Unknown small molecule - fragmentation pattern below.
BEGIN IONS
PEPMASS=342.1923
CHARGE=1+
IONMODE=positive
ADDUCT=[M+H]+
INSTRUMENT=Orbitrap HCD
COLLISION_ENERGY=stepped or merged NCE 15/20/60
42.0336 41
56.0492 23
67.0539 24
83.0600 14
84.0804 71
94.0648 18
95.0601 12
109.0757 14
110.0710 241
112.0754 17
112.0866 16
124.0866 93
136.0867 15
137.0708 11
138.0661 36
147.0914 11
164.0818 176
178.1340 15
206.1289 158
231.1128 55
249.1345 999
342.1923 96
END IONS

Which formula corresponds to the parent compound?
C18H23N5O2
Structure, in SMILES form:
CN(C(=O)C1CCCN(C(=O)Nc2ccccc2)C1)c1cnn(C)c1
